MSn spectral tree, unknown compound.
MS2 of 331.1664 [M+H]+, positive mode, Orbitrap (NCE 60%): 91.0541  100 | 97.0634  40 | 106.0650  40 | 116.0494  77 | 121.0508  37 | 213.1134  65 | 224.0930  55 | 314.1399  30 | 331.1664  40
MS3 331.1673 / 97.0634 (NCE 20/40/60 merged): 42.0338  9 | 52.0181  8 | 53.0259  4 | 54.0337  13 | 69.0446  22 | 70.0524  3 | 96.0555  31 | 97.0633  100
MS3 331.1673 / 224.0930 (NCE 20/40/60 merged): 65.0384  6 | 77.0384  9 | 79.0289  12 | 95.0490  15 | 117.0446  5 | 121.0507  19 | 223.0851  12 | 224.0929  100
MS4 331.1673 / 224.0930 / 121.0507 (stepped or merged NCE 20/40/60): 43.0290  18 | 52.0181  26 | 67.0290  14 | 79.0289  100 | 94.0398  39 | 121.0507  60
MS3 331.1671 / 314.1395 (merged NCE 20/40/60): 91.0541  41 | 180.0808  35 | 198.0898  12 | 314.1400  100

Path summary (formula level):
C19H19N6+, minus C7H9N gives C12H10N5+
C19H19N6+, minus H3N gives C19H16N5+
{"formula": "C19H18N6", "smiles": "c1ccccc1Nc1nc(Nc2ccccc2C)c2cnn(C)c2n1"}
